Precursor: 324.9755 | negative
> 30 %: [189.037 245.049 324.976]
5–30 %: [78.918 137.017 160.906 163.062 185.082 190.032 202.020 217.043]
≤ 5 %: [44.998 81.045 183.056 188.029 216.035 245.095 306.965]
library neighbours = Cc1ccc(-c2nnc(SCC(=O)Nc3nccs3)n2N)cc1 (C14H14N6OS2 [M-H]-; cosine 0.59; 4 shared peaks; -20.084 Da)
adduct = [M-H]-
neutral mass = 325.9837
formula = C11H11BrN4OS
precursor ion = C11H10BrN4OS-
fragments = 245.049 C11H9N4OS-; 163.062 C7H7N4O-; 160.906 C4H2BrS-
groups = amide; thiophene; pyrazole; aryl bromide
smiles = CC(=NNC(=O)c1cc(C)[nH]n1)c1ccc(Br)s1
name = N'-[1-(5-bromo-2-thienyl)ethylidene]-3-methyl-1H-pyrazole-5-carbohydrazide
instrument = Orbitrap ID-X
collision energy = NCE 20
